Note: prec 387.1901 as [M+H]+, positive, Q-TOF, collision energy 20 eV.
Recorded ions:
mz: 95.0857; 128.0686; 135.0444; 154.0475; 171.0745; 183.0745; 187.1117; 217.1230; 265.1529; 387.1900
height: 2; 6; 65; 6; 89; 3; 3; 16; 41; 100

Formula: C19H25F3N2O3
Smiles: c1cc2c(cc1C1(CNC(=O)N(C)CCC(F)(F)F)CCCCC1)OCO2
